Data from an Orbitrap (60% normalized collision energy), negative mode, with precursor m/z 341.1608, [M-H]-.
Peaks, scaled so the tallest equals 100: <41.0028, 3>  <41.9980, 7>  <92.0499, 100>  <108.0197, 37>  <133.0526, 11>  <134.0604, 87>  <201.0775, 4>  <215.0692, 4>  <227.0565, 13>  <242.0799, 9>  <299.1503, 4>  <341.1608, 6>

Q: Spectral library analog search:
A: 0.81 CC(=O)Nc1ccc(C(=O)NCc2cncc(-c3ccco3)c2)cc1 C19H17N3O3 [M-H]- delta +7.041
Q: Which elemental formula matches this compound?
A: C18H22N4O3
Q: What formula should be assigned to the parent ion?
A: C18H21N4O3-
Q: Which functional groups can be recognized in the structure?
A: amide; benzene ring; pyrazole
Q: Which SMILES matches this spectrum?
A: CC(=O)Nc1ccc(C(=O)Nc2cnn(CC3CCOCC3)c2)cc1
